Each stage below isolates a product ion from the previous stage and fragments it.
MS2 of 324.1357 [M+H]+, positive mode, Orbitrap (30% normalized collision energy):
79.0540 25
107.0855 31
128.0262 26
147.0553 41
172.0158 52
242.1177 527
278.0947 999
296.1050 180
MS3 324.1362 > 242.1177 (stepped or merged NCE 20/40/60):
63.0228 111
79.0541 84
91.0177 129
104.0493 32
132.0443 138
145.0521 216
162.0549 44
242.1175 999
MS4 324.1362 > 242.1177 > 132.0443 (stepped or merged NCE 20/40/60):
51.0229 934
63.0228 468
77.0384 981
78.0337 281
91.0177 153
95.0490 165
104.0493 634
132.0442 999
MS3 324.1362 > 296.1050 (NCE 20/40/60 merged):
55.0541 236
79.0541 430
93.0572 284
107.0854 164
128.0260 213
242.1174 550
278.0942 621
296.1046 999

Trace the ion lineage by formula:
C17H23ClNO3+ -(C2H7ClO)-> C15H16NO2+ -(C7H10O)-> C8H6NO+
C17H23ClNO3+ -(C2H4)-> C15H19ClNO3+
Formula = C17H22ClNO3
Smiles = CCOC(=O)c1ccc(Cl)c(NC(=O)CCC2CCCC2)c1
